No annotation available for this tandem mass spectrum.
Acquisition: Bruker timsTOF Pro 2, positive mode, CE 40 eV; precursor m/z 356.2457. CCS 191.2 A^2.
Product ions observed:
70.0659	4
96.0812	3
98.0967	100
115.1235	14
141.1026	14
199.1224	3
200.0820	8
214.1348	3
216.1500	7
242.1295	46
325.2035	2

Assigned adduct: [M+H]+. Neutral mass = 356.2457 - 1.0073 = 355.2384 Da.
Mass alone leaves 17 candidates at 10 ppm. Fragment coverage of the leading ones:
C20H29N5O +3.4 ppm, 100%
C12H33N7O3S +5.2 ppm, 88%
C15H29F4N5 +7.1 ppm, 86%
m/z 216.1500 -> C13H18N3+ (from C20H29N5O); no match within C12H33N7O3S.
Top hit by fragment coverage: C20H29N5O [+3.4 ppm, RDBE 9]
Observed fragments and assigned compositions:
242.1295 C14H16N3O+, loss of C6H14N2
216.1500 C13H18N3+, loss of C7H12N2O
200.0820 C11H10N3O+, loss of C9H20N2
141.1026 C7H13N2O+, loss of C13H17N3
115.1235 C6H15N2+, loss of C14H15N3O
98.0967 C6H12N+, loss of C14H18N4O
70.0659 C4H8N+, loss of C16H22N4O
Proposed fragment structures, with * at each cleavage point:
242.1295 *C(=O)Nc1cnn(-c2ccccc2C)c1C(C)C
216.1500 *Nc1cnn(-c2ccccc2C)c1C(C)C
200.0820 *C(=O)Nc1cnn(-c2ccccc2C)c1*
141.1026 *C(=O)NC1CCN(C)CC1
Name: 3-[1-(2-methylphenyl)-5-(propan-2-yl)-1H-pyrazol-4-yl]-1-(1-methylpiperidin-4-yl)urea; Formula: C20H29N5O; SMILES: Cc1ccccc1-n1ncc(NC(=O)NC2CCN(C)CC2)c1C(C)C
